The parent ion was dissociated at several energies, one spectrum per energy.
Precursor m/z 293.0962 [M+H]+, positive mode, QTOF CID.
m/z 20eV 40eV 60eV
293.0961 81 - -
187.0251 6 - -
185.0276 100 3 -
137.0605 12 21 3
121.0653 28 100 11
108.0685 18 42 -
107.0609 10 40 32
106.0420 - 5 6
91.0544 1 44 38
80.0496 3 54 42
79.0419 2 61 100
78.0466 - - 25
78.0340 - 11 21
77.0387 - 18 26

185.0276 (C8H9O3S+) dominates at low energy and 79.0419 (C5H5N+) at high energy.
Q: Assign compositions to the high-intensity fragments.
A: 185.0276 C8H9O3S+; 121.0653 C8H9O+; 108.0685 C6H8N2+; 107.0609 C6H7N2+; 91.0544 C7H7+; 80.0496 C5H6N+; 79.0419 C5H5N+; 78.0466 C6H6+
Q: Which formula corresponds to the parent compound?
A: C14H16N2O3S
Q: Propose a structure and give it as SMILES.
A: COc1ccc(S(=O)(=O)N(C)c2ccccn2)c(C)c1
